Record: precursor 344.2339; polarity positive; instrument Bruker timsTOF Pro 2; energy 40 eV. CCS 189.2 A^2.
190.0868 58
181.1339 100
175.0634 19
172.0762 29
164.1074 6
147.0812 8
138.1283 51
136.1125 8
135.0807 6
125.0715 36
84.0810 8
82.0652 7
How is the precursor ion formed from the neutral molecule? [M+H]+. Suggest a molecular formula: C20H29N3O2. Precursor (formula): C20H30N3O2+. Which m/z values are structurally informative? 84.0810 = tetrahydropyridinium (piperidine type). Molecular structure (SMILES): C=C(C)CN1CCC(NC(=O)N2CCc3ccc(OC)cc3C2)CC1.
